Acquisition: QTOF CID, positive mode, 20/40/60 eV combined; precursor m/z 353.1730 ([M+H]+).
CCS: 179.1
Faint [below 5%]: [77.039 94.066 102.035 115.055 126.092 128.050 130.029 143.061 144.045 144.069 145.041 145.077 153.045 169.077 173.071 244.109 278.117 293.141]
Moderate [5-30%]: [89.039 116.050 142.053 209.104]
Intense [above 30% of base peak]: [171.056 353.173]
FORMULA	C18H20N6O2
SMILES	c1ccc(-n2nccc2C(=O)N2CC(OC)C(c3cn(C)nn3)C2)cc1
